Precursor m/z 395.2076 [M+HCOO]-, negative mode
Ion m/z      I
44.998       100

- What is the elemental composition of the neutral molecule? C20H30O5
- Main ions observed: 44.998 CHO2-
- Best-matching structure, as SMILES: C=C1CCC2C(C)(CO)C(O)CCC2(C)C1CC=C1C(=O)OCC1O
- What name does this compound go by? Andropanolide
- Instrument: Orbitrap ID-X
- Which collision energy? 60% (normalized)
